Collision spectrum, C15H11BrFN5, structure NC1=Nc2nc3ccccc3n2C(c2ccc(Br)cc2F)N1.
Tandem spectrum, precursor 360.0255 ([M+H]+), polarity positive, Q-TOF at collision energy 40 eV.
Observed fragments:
          mz  rel_int [%]   Annotation
    159.0674          100      C8H7N4+
    201.9672           14    C7H6BrFN+
    264.0811            8    C15H9FN4+
    343.0001            7  C15H9BrFN4+
    134.0719            7
    144.0558            4      C8H6N3+
CCS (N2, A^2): 169.9
